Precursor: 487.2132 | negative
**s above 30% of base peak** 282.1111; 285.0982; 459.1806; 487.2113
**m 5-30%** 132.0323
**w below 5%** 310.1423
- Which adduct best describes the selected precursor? [M-H]-
- Molecule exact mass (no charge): 488.2206
- Formula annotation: C23H32N6O4S
- What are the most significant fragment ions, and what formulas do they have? 459.1806 C21H27N6O4S-
- Double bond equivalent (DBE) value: 11
- So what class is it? Benzenoids > Benzene and substituted derivatives > Benzenesulfonamides
- Groups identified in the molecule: tertiary amine, sulfonamide, benzene ring, piperazine, imidazole
- Predicted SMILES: CCCc1nc(C)c2c(=O)nc(-c3cc(S(=O)(=O)N4CCN(CC)CC4)ccc3OCC)[nH]n12
- Instrument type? Orbitrap ID-X
- Energy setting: stepped or merged NCE 20/45/60
